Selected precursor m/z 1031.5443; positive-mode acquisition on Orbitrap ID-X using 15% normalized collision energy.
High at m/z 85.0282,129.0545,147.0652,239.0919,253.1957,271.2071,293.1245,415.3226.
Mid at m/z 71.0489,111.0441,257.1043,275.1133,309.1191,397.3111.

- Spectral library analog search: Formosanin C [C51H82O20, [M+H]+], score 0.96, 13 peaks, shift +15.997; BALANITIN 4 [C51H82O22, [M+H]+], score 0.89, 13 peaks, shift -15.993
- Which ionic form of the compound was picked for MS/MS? [M+H]+
- Formula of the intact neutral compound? C51H82O21
- What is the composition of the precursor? C51H83O21+
- Degrees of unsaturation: 11
- What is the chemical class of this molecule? Steroids and steroid derivatives / Steroidal glycosides
- Best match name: Pseudoprotodioscin
- Propose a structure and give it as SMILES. CC1=C(CCC(C)COC2OC(CO)C(O)C(O)C2O)OC2CC3C4CC=C5CC(OC6OC(CO)C(OC7OC(C)C(O)C(O)C7O)C(O)C6OC6OC(C)C(O)C(O)C6O)CCC5(C)C4CCC3(C)C12
- Known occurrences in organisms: Smilax china, Dioscorea panthaica and others
